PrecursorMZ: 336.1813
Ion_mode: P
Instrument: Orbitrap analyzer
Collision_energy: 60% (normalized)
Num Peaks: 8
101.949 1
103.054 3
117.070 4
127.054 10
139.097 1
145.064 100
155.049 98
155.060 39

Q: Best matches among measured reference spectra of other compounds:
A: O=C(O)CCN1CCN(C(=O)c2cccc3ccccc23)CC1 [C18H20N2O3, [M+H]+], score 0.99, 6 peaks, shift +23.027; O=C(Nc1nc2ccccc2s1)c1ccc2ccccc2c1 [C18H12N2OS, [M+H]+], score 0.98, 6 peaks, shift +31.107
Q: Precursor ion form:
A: [M+H]+
Q: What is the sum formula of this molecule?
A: C19H21N5O
Q: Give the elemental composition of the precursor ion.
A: C19H22N5O+
Q: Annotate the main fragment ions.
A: 155.049 C11H7O+, 127.054 C10H7+
Q: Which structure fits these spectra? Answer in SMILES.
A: Cc1nnc(N2CCN(C(=O)c3cccc4ccccc34)CC2)n1C
